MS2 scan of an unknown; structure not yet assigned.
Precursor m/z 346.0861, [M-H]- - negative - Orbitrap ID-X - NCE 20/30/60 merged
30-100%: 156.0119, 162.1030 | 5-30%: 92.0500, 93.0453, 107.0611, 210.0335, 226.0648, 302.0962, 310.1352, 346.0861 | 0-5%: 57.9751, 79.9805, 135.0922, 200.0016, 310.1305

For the [M-H]- case the neutral comes to 346.0861 + 1.0073 = 347.0934 Da.
We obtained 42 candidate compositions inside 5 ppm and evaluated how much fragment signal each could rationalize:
C11H18ClN7O2S +0.7 ppm, 87%
C10H18N7O3PS +1.2 ppm, 87%
C16H17N3O4S -1.7 ppm, 96%
C11H17F4N3O3S +2.0 ppm, 84%
C8H19ClFN7O3S -2.6 ppm, 92%
Looks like C16H17N3O4S is the answer: fragments fit, -1.7 ppm, RDBE 10.
Assigned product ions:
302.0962 C15H16N3O2S-, loss of carbon dioxide (CO2)
226.0648 C9H12N3O2S-, loss of C7H4O2
210.0335 C8H8N3O2S-, loss of C8H8O2
200.0016 C7H6NO4S-, loss of C9H10N2
162.1030 C9H12N3-, loss of C7H4O4S
156.0119 C6H6NO2S-, loss of C10H10N2O2
107.0611 C6H7N2-, loss of C10H9NO4S
93.0453 C5H5N2-, loss of C11H11NO4S
92.0500 C6H6N-, loss of C10H10N2O4S
Possible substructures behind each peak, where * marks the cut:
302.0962 *c1cccc(S(=O)(=O)NC2CCc3nc(C)ncc3C2)c1
226.0648 *S(=O)(=O)NC1CCc2nc(C)ncc2C1
210.0335 *c1ncc2c(n1)CCC(NS(*)(=O)=O)C2
200.0016 *NS(=O)(=O)c1cccc(C(=O)O)c1
Candidate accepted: Cc1ncc2c(n1)CCC(NS(=O)(=O)c1cccc(C(=O)O)c1)C2, C16H17N3O4S.
